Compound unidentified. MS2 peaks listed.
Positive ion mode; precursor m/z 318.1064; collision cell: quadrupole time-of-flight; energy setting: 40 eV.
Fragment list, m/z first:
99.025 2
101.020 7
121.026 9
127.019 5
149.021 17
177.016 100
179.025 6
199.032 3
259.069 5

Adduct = [M+H]+
Formula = C13H14F3N3O3
Smiles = CC(=O)NC(C)(C)c1noc(-c2cc(C)oc2C(F)(F)F)n1
Name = N-(2-{5-[5-methyl-2-(trifluoromethyl)furan-3-yl]-1,2,4-oxadiazol-3-yl}propan-2-yl)acetamide
